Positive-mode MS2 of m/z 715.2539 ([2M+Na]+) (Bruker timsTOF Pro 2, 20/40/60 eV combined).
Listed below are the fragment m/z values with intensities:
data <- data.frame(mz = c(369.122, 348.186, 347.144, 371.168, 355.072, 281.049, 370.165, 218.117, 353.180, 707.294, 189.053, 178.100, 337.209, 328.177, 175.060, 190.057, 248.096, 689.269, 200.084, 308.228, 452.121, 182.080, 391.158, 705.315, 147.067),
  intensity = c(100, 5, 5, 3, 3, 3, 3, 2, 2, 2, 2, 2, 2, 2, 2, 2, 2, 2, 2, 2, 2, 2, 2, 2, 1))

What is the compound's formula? C18H19FN2O4
Which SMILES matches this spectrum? c1(-c2ccc(F)cc2)c[nH]cc1C(=O)N1CCC(COC)(C(=O)O)C1
